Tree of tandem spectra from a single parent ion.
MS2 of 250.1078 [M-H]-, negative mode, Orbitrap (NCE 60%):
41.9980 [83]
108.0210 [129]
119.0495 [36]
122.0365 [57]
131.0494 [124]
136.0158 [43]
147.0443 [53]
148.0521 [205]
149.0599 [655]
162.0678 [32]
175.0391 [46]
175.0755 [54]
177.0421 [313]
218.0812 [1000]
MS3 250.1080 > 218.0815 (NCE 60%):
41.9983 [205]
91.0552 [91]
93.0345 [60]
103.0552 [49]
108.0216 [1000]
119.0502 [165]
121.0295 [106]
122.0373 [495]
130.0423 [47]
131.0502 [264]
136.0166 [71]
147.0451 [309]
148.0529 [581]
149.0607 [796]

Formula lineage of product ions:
C13H16NO4- -(CH4O)-> C12H12NO3-
FORMULA	C13H17NO4
SMILES	C=CCc1cc(OC)c(O)c(C(=O)NCCO)c1
NAME	Alibendol
